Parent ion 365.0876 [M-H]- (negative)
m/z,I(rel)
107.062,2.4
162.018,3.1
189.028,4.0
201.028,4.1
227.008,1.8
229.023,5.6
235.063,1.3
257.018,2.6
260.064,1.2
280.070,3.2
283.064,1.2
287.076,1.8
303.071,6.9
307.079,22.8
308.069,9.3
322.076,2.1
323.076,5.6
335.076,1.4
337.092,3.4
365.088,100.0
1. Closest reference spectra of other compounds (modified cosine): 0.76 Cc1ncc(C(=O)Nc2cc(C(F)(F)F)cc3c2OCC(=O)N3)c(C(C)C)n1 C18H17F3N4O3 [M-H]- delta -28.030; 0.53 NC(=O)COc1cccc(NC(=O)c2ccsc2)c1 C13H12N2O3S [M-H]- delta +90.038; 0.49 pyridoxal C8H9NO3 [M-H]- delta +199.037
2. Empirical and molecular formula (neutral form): C16H13F3N4O3
3. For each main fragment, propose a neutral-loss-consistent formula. 337.092 C15H12F3N4O2-; 323.076 C14H10F3N4O2-; 307.079 C14H10F3N4O-; 280.070 C13H9F3N3O-; 229.023 C9H4F3N2O2-; 201.028 C8H4F3N2O-; 189.028 C7H4F3N2O-
4. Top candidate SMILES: Cc1ncc(C(=O)Nc2cc(C(F)(F)F)cc3c2OCC(=O)N3)c(C)n1
5. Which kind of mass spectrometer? Bruker timsTOF Pro 2
6. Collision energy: 20/40/60 eV combined
7. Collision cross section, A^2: 180.8
